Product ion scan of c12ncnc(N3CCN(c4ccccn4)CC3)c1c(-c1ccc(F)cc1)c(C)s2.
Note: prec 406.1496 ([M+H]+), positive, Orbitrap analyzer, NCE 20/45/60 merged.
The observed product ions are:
44.0492 7
96.0439 3
121.0756 13
147.0913 15
243.0386 3
286.0810 100
406.1494 67
